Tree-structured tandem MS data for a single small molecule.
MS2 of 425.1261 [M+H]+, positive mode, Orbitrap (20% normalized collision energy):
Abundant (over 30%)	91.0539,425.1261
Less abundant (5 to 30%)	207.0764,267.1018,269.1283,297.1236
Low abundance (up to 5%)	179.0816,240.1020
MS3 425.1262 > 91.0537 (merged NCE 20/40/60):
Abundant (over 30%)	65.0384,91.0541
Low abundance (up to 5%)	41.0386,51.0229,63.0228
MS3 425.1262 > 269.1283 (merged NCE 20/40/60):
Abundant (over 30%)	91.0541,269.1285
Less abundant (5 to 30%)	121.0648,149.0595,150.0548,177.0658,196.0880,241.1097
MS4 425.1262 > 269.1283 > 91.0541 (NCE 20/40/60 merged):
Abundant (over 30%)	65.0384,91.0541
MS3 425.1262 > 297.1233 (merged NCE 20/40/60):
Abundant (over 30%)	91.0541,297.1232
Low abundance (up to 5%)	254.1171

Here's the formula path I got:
C23H22ClN2O4+ -(C16H15ClN2O4)-> C7H7+
C23H22ClN2O4+ -(C7H5ClO2)-> C16H17N2O2+ -(C9H10N2O2)-> C7H7+
C23H22ClN2O4+ -(C6H5ClO)-> C17H17N2O3+
Q: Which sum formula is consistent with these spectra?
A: C23H21ClN2O4
Q: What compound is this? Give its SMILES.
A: N(=Cc1cccc(OC)c1OCc1ccccc1)NC(=O)COc1ccc(Cl)cc1
